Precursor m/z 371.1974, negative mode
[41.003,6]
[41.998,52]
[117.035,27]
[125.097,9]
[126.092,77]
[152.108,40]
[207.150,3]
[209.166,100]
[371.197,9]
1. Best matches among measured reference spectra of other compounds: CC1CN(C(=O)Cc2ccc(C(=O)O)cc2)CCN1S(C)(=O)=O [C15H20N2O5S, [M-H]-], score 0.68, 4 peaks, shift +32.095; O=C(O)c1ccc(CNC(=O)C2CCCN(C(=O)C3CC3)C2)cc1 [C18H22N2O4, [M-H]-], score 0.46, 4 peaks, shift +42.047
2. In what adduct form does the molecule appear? [M-H]-
3. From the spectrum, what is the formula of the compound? C21H28N2O4
4. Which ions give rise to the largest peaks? 209.166 C12H21N2O-; 207.150 C12H19N2O-; 152.108 C9H14NO-; 126.092 C7H12NO-; 125.097 C8H13O-; 117.035 C8H5O-; 41.998 CNO-; 41.003 C2HO-
5. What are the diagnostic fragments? 41.998 = cyanate
6. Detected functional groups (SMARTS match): carboxylic acid; amide; benzene ring; piperidine
7. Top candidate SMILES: OC(=O)c1ccc(CC(=O)N2CCC(NC(=O)C3CCCCC3)CC2)cc1
8. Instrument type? Orbitrap ID-X, MSn scans merged into one pseudo-MS2
9. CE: stepped or merged NCE 20/40/45/60
